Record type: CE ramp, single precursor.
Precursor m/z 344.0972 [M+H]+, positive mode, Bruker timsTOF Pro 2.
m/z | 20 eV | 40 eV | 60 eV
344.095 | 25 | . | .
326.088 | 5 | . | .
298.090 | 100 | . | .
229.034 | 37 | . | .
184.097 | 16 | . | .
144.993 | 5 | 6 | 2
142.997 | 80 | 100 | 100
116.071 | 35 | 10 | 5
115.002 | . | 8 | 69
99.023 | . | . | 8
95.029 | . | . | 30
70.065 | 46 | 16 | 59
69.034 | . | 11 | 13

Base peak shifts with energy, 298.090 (C14H17FNO3S+) first, then 142.997 (C6H4FOS+) at the top of the ramp.
Fragment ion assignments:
298.090 C14H17FNO3S+, 229.034 C10H10FO3S+, 184.097 C9H14NO3+, 142.997 C6H4FOS+, 116.071 C5H10NO2+, 115.002 C5H4FS+, 95.029 C6H4F+, 70.065 C4H8N+
Formula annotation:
C15H18FNO5S
Assigned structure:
CC(CC(=O)N1CCCC1C(=O)O)S(=O)(=O)c1ccc(F)cc1
